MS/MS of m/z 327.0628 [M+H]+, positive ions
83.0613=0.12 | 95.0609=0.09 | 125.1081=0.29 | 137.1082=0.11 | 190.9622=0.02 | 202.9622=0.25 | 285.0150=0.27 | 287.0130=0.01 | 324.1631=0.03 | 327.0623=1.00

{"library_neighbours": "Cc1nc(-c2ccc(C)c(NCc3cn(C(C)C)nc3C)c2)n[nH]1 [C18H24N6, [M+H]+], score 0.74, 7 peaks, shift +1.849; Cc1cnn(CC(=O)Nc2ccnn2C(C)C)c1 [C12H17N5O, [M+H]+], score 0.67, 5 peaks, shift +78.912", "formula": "C13H16BrFN4", "groups": "pyridine, pyrazole, aryl fluoride, aryl bromide", "smiles": "Cc1nn(C(C)C)cc1CNc1ncc(F)cc1Br", "name": "3-bromo-5-fluoro-N-{[3-methyl-1-(propan-2-yl)-1H-pyrazol-4-yl]methyl}pyridin-2-amine", "instrument": "Bruker timsTOF Pro 2", "collision_energy": "20 eV"}
